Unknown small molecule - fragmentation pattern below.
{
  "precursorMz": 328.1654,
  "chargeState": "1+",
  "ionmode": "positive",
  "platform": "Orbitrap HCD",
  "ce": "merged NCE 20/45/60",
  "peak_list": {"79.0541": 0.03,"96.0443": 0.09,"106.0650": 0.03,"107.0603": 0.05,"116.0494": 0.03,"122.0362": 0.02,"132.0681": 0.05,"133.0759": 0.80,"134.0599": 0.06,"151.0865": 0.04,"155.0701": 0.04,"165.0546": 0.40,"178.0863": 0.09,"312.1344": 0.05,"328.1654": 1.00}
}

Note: [M+H]+ assumed; M = 328.1654 - 1.0073 = 327.1581 Da.
Formula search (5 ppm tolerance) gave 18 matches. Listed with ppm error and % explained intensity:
C16H23F2N3S +0.1 ppm, 83%
C18H21N3O3 -0.5 ppm, 100%
C12H22N7O2P +2.6 ppm, 72%
C15H22FN3O4 -4.0 ppm, 97%
Assigned: C18H21N3O3; ppm error -0.5; rings + double bonds 10.
Breaking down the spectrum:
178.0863 C10H12NO2+, loss of C8H10N2O
165.0546 C9H9O3+, loss of C9H13N3
134.0599 C8H8NO+, loss of C10H14N2O2
133.0759 C8H9N2+, loss of C10H13NO3
96.0443 C5H6NO+, loss of C13H16N2O2
Note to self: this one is COc1ccc(C(=O)N(C)C2CN(c3ccccn3)C2)cc1OC, C18H21N3O3.
